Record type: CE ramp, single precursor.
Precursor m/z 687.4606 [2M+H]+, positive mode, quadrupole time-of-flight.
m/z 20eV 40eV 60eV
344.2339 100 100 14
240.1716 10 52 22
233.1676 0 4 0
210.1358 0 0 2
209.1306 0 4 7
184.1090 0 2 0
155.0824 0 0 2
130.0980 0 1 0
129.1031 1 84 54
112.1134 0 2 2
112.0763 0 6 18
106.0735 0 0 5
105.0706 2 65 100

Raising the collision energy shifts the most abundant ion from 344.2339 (C20H30N3O2+) to 105.0706 (C8H9+).
Question: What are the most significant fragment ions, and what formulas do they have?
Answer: 344.2339 C20H30N3O2+; 240.1716 C12H22N3O2+; 129.1031 C6H13N2O+; 112.0763 C6H10NO+; 105.0706 C8H9+
Question: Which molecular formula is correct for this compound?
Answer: C20H29N3O2
Question: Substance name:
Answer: 1-(cyclobutylmethyl)-3-(1-methyl-6-oxopiperidin-3-yl)-1-(1-phenylethyl)urea
Question: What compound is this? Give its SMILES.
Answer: CC(c1ccccc1)N(CC1CCC1)C(=O)NC1CCC(=O)N(C)C1
